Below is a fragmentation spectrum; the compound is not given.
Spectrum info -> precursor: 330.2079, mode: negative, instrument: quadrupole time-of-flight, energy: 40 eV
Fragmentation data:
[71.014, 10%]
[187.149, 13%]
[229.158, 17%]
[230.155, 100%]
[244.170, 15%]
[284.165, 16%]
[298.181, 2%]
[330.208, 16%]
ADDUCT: [M-H]-
FORMULA: C20H29NO3
SMILES: C1COCC1(O)CNC(=O)c1ccc2c(c1)C(C)(C)CCC2(C)C
